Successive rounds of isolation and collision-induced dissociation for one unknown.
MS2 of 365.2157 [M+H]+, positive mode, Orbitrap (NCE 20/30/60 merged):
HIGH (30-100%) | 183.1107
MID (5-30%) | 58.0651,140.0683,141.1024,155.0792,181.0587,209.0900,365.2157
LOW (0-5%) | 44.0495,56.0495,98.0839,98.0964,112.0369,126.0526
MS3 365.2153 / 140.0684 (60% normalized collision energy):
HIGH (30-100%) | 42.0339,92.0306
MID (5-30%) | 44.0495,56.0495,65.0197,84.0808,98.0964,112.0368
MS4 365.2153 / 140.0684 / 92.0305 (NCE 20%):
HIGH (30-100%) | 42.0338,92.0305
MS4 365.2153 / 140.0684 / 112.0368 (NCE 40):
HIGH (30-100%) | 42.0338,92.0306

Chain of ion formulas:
C16H28F3N4O2+, minus C11H19N3O2 gives C5H9F3N+, minus C2H5F gives C3H4F2N+
C16H28F3N4O2+, minus C11H19N3O2 gives C5H9F3N+, minus C2H4 gives C3H5F3N+
FORMULA: C16H27F3N4O2
SMILES: FC(F)(F)CN1CCCN(C(=O)NCC2CCN(C(C)=O)CC2)CC1
